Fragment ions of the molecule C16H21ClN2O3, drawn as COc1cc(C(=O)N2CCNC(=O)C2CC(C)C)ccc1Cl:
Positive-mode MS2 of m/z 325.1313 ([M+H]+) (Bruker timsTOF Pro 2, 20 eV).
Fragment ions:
{"mz": [169.005,212.048,297.137,325.131], "intensity": [14,100,74,17], "ann": ["C8H6ClO2+","C10H11ClNO2+","C15H22ClN2O2+","C16H22ClN2O3+"]}
